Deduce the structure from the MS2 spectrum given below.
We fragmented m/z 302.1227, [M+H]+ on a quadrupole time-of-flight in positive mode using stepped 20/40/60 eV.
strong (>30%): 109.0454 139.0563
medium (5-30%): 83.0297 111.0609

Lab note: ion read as [M+H]+, so M = 302.1227 - 1.0073 = 301.1154 Da.
Mass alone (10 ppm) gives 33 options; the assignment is C14H20FNO3S, error +2.1 ppm, RDBE 5.
Annotated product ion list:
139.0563 C8H8FO+, loss of C6H13NO2S
111.0609 C7H8F+, loss of C7H13NO3S
109.0454 C7H6F+, loss of C7H15NO3S; fluorobenzyl
83.0297 C5H4F+, loss of C9H17NO3S
Substructures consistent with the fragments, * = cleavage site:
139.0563 *Cc1cc(F)ccc1OC
111.0609 *Cc1cc(F)ccc1*
109.0454 *Cc1cc(F)ccc1*
Candidate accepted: COc1ccc(F)cc1CS(=O)CC(=O)NCC(C)C, C14H20FNO3S.
